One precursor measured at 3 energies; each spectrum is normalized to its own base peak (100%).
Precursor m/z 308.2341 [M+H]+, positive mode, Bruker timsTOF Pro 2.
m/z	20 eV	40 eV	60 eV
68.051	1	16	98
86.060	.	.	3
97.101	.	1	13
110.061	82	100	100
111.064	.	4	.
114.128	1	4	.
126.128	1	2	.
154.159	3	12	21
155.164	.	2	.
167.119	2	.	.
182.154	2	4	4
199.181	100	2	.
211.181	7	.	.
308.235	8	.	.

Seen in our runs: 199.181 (C11H23N2O+) tops the low-energy scan, 110.061 (C6H8NO+) tops the high-energy scan.
1. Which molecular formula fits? C17H29N3O2
2. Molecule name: N-(cyclohexylmethyl)-2-{[(3,5-dimethyl-1,2-oxazol-4-yl)methyl]amino}-2-methylpropanamide
3. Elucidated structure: Cc1noc(C)c1CNC(C)(C)C(=O)NCC1CCCCC1
